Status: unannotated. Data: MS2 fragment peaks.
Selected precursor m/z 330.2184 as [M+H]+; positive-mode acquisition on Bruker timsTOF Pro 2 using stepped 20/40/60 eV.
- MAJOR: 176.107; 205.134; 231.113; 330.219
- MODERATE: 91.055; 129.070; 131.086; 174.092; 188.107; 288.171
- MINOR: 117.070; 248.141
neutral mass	329.2103
formula	C19H27N3O2
rdbe	8
groups	lactam; urea; benzene ring
smiles	C=CCC(CC)NC(=O)NCC1CC(=O)N(C)C1c1ccccc1
